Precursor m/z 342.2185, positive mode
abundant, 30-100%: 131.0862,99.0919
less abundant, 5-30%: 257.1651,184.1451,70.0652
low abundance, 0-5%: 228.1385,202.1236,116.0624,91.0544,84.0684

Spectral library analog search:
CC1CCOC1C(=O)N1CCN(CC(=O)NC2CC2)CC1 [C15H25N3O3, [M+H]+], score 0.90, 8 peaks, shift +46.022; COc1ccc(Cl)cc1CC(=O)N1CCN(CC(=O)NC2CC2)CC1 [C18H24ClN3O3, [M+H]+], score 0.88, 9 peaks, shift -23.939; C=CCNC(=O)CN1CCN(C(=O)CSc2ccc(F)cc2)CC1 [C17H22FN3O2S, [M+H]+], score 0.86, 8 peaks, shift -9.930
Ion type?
[M+H]+
Neutral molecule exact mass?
341.2103
Which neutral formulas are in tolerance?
C20H27N3O2 (+2.6 ppm), C19H32ClNO2 (-2.7 ppm), C16H33ClFNO3 (-6.1 ppm), C13H24FN9O (+7.1 ppm); 29 CHNOPSFCl formulas within 10 ppm
Top-ranked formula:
C20H27N3O2
Substructures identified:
amide; tertiary amine; benzene ring; piperazine
Assigned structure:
O=C(CN1CCN(C(=O)Cc2ccc3c(c2)CCC3)CC1)NC1CC1
Instrument:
Bruker timsTOF Pro 2
Energy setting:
40 eV
Collision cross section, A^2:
189.2
